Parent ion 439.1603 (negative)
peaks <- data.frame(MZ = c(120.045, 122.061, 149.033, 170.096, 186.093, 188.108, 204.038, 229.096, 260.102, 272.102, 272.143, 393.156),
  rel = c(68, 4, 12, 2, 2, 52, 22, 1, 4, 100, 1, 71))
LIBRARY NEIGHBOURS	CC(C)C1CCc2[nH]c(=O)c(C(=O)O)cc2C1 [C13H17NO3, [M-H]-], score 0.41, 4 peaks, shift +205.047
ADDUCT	[M+HCOO]-
FORMULA	C19H21F3N4O2
SMILES	Cn1cc(CNC(=O)C2CCN(C(=O)c3ccccc3)CC2)c(C(F)(F)F)n1
INSTRUMENT	Bruker timsTOF Pro 2
COLLISION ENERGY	40 eV
CCS	207.6
